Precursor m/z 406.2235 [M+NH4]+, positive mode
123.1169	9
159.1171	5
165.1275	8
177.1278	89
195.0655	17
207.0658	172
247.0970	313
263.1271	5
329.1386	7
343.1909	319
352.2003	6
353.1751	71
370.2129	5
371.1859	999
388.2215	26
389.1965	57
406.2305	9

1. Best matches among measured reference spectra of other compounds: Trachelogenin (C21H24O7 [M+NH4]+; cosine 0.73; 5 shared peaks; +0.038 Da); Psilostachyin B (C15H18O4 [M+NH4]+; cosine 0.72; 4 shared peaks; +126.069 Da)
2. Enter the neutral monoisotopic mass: 388.1886
3. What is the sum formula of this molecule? C22H28O6
4. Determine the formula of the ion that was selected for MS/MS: C22H32NO6+
5. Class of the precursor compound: Prenol lipids / Terpene lactones
6. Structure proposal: COc1c(C)c2c(c(O)c1CC=C(C)CCC=C(C)CCC(=O)O)C(=O)OC2
7. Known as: Mycophenolic acid IV
8. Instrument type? Orbitrap ID-X
9. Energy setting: 15% (normalized)
